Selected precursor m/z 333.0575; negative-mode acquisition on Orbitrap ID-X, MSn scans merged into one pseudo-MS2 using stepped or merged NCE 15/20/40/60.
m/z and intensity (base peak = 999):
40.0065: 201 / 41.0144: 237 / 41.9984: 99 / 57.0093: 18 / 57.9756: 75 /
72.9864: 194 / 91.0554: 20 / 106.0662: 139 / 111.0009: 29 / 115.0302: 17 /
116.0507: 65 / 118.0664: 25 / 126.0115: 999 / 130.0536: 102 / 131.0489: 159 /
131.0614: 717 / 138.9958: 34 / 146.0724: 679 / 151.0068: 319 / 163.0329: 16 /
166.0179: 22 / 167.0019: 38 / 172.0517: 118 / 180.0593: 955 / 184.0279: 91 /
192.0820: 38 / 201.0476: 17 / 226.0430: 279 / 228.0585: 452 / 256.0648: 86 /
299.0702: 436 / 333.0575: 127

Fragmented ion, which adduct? [M-H]-. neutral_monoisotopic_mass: 334.0655. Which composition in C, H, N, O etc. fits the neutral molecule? C15H15ClN4OS. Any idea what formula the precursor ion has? C15H14ClN4OS-. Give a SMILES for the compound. Cc1ccc(NC(=S)NNC(=O)Nc2ccc(Cl)cc2)cc1. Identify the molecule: N-(4-chlorophenyl)-2-(4-toluidinocarbothioyl)hydrazinecarboxamide.
